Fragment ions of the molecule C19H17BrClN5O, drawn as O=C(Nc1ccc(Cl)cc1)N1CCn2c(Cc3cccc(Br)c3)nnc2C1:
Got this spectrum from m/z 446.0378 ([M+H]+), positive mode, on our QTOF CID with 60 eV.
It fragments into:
m/z 143.0744   17; 168.9654   100; 195.9770   24; 249.9993   30; 293.0392   15.
Collision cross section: 201.8
